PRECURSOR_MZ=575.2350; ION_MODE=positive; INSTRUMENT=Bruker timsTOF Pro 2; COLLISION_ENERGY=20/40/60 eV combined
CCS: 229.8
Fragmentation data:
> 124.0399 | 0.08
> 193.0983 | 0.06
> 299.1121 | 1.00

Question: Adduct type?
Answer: [2M+Na]+
Question: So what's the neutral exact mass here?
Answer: 276.1222
Question: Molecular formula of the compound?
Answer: C13H16N4O3
Question: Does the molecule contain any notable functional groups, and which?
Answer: amide; pyrrolidine
Question: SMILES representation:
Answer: CCc1ocnc1C(=O)N1CCCC1c1noc(C)n1
